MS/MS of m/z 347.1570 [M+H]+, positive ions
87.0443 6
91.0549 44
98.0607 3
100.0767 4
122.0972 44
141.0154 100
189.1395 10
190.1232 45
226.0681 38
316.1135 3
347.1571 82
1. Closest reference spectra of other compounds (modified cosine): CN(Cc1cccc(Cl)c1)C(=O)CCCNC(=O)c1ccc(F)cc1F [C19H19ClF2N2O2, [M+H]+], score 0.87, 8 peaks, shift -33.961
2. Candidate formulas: C19H20F2N2O2 (+1.3 ppm), C13H22F4N2O4 (-5.3 ppm), C12H23N6O4P (-6.1 ppm); 67 CHNOPSFCl formulas within 10 ppm
3. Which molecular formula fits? C19H20F2N2O2
4. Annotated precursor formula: C19H21F2N2O2+
5. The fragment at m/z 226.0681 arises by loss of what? C8H11N
6. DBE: 10
7. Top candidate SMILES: CN(Cc1ccccc1)C(=O)CCCNC(=O)c1ccc(F)cc1F
8. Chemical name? N-benzyl-4-[(2,4-difluorophenyl)formamido]-N-methylbutanamide
9. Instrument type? Bruker timsTOF Pro 2
10. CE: 20 eV
11. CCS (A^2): 182.1
